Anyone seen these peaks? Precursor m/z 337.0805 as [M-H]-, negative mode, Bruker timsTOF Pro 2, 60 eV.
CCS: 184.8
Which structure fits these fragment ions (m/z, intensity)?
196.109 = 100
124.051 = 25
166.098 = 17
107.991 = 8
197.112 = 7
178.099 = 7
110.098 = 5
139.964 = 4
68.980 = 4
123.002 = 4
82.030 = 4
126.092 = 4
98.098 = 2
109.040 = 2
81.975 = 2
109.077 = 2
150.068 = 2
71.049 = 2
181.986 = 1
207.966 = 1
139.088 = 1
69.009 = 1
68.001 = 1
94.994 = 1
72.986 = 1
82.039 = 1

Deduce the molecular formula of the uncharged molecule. C14H18N4O2S2. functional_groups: urea; morpholine; thiophene. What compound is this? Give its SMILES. O1CCN(C(=O)Nc2nnc(-c3ccsc3)s2)CC1(C)CC.
